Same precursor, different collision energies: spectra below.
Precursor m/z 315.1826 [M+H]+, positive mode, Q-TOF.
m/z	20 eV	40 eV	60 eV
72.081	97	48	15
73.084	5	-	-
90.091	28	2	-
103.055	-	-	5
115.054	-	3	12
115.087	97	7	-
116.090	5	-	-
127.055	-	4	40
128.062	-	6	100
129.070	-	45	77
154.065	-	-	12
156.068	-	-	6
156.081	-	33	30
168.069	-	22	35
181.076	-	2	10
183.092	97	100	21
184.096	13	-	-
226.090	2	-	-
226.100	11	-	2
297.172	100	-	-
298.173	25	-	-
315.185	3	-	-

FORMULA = C17H22N4O2
SMILES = CC(NC(=O)NCC(C)(C)O)c1ccc(-c2cncnc2)cc1
